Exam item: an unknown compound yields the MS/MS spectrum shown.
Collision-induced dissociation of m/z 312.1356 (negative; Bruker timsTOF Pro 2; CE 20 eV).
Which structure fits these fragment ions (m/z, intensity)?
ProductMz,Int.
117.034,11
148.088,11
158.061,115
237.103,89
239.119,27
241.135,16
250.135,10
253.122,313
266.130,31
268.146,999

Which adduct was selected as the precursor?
[M-H]-
Based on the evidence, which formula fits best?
C17H19N3O3
Common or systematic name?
3-({[(1-ethyl-1H-pyrazol-4-yl)methyl](methyl)amino}methyl)-1-benzofuran-2-carboxylic acid
Candidate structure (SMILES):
CCn1cc(CN(C)Cc2c(C(=O)O)oc3ccccc23)cn1
